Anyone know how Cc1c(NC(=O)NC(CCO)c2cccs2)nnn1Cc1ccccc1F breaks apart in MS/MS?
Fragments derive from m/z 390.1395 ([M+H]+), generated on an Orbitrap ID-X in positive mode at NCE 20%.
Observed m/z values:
# Ion m/z|rel. int.|Annotation
97.0101|14|C5H5S+
109.0447|5|C7H6F+
111.0258|28|C6H7S+
123.0258|3|C7H7S+
141.0364|89|C7H9OS+
205.0771|4|
233.0835|6|C11H10FN4O+
250.1102|100|C11H13FN5O+
